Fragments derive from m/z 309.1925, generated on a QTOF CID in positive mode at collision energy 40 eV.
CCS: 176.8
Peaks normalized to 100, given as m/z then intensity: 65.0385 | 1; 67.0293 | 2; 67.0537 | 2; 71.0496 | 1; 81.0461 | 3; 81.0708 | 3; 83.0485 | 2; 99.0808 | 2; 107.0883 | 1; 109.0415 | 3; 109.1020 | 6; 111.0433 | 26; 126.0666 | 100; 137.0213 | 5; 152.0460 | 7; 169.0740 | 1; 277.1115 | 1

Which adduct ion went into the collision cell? [M+H]+. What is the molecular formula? C15H24N4O3. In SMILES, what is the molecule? CCC1(CC)C(NC(=O)Nc2ncncc2OC)CC1OC.
